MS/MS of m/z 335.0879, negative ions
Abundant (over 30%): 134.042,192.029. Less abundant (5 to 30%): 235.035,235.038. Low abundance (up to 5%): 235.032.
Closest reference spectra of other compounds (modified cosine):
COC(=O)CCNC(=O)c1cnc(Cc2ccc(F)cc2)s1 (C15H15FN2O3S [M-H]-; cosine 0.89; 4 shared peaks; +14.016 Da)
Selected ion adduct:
[M-H]-
Deduce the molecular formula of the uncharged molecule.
C16H17FN2O3S
Proposed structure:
COC(=O)CC(C)NC(=O)c1cnc(Cc2ccc(F)cc2)s1
Assigned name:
methyl 3-({2-[(4-fluorophenyl)methyl]-1,3-thiazol-5-yl}formamido)butanoate
Instrument:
Bruker timsTOF Pro 2
Collision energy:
40 eV
CCS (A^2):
185.5
